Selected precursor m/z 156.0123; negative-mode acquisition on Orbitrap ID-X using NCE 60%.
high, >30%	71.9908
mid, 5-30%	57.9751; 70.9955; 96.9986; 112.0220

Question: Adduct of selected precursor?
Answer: [M-H]-
Question: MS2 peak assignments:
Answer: 112.0220 C5H6NS-; 96.9986 C4H3NS-
Question: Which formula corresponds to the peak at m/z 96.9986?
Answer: C4H3NS-
Question: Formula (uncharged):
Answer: C6H7NO2S
Question: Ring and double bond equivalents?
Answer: 4
Question: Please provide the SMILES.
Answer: Cc1nsc(C)c1C(=O)O
